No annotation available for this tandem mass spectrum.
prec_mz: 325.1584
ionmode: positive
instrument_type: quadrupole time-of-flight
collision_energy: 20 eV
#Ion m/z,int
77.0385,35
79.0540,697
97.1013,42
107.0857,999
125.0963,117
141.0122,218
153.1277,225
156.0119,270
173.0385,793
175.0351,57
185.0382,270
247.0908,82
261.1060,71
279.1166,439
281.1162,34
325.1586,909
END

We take [M+H]+, so the intact neutral weighs 325.1584 - 1.0073 = 324.1511 Da.
39 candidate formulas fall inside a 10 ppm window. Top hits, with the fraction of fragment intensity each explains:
C16H24N2O3S +1.1 ppm, 98%
C11H25ClN6OS +3.7 ppm, 93%
C10H25N6O2PS +4.3 ppm, 98%
C9H21FN8O2S +5.9 ppm, 93%
Rather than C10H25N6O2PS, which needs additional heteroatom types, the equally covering C16H24N2O3S is selected (+1.1 ppm, RDBE 6).
Which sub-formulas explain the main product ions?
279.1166 C14H19N2O2S+, loss of ethanol (C2H6O)
247.0908 C13H15N2OS+, loss of C3H10O2
185.0382 C7H9N2O2S+, loss of C9H16O
156.0119 C6H6NO2S+, loss of C10H19NO
153.1277 C10H17O+, loss of C6H8N2O2S
141.0122 C5H5N2OS+, loss of C11H20O2
125.0963 C8H13O+, loss of C8H12N2O2S
107.0857 C8H11+, loss of C8H14N2O3S
79.0540 C6H7+, loss of C10H18N2O3S
Parts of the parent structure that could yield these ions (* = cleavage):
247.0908 *Cc1nc(C(=O)NC2CC(*)C23CCCC3)cs1
185.0382 *C(*)NC(=O)c1csc(COC)n1
156.0119 *C(=O)c1csc(COC)n1
153.1277 *C1CC(OCC)C12CCCC2
Answer: C16H24N2O3S, c1(C(=O)NC2CC(OCC)C23CCCC3)csc(COC)n1
